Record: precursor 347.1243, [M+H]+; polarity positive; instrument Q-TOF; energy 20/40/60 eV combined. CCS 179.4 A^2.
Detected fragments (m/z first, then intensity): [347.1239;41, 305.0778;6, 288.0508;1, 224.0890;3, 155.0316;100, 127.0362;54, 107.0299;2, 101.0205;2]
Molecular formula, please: C15H20F2N2O3S. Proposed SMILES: CC(C)NS(=O)(=O)C1CCN(C(=O)c2ccc(C(F)F)cc2)C1.
